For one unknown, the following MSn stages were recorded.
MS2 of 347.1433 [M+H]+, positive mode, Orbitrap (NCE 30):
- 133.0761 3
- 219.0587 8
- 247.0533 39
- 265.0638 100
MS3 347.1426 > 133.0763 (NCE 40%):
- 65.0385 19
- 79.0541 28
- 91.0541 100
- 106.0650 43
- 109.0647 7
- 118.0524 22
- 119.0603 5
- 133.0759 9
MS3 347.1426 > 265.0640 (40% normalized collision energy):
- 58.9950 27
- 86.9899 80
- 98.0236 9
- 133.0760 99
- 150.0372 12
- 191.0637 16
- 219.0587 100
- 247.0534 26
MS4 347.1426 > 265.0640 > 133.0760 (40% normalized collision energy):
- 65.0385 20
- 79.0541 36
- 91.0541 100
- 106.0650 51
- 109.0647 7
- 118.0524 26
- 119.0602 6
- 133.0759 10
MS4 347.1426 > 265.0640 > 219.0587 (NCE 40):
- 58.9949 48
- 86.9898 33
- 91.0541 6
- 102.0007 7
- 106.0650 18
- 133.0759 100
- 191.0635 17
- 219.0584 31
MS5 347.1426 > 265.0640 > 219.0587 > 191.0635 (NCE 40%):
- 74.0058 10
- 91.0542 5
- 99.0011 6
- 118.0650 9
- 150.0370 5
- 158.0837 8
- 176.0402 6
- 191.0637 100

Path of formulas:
C18H23N2O3S+ -(C10H14O3S)-> C8H9N2+
C18H23N2O3S+ -(C6H10)-> C12H13N2O3S+ -(C4H4O3S)-> C8H9N2+
C18H23N2O3S+ -(C6H10)-> C12H13N2O3S+ -(CH2O2)-> C11H11N2OS+ -(CO)-> C10H11N2S+
1. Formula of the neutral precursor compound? C18H22N2O3S
2. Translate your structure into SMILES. Cc1ccc(N=C2SC(CC(=O)O)C(=O)N2C2CCCCC2)cc1
